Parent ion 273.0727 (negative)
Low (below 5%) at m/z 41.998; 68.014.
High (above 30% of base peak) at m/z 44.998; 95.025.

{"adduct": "[M+HCOO]-", "formula": "C9H12N2O5", "groups": "alcohol, pyrimidine", "smiles": "O=c1ncccn1C1OC(CO)C(O)C1O", "name": "Zebularine", "instrument": "Orbitrap ID-X", "collision_energy": "NCE 60"}
